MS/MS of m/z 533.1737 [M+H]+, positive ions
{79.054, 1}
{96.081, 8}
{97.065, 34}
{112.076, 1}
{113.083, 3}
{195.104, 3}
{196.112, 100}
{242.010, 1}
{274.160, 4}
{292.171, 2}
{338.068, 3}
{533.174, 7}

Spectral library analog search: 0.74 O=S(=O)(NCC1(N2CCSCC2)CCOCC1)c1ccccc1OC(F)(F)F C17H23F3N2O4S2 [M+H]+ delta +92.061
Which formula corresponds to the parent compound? C27H27F3N2O4S
What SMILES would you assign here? O=S(=O)(NC1CCCC(N2c3ccccc3CCc3ccccc32)C1O)c1ccc(OC(F)(F)F)cc1
Best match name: SMAP-2
Instrument: Orbitrap ID-X
Energy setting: NCE 20%
